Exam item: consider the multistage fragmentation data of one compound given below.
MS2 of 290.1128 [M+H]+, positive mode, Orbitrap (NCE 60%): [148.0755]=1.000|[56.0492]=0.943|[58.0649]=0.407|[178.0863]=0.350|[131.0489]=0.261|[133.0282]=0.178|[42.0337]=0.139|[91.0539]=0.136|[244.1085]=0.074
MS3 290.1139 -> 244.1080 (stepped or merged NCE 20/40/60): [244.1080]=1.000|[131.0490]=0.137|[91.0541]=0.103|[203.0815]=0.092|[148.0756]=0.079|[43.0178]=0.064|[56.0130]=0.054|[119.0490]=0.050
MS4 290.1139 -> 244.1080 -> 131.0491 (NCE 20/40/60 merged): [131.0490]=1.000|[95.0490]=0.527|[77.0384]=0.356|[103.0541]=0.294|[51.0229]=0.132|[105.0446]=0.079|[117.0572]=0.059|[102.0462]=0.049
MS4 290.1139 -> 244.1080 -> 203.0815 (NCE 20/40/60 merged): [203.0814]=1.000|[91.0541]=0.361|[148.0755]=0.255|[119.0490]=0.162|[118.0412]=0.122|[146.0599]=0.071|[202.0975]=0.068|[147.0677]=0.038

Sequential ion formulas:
C14H16N3O4+ -(CH2O2)-> C13H14N3O2+ -(C4H7N3O)-> C9H7O+
C14H16N3O4+ -(CH2O2)-> C13H14N3O2+ -(C2H3N)-> C11H11N2O2+
Question: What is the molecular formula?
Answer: C14H15N3O4
Question: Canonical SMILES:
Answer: Cc1nc(CN2CCOc3ccccc3C2C(=O)O)no1
